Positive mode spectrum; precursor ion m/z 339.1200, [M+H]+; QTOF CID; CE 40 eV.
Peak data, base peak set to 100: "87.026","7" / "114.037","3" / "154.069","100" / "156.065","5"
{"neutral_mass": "338.1123", "precursor_ion": "C16H23N2O2S2+", "fragments": "154.069 C8H12NS+", "formula": "C16H22N2O2S2", "rdbe": "7", "groups": "sulfonamide; benzene ring; thiazole", "smiles": "Cc1nc(C(C)(C)NS(=O)(=O)CCc2ccccc2)sc1C", "name": "N-[2-(4,5-dimethyl-1,3-thiazol-2-yl)propan-2-yl]-2-phenylethane-1-sulfonamide"}
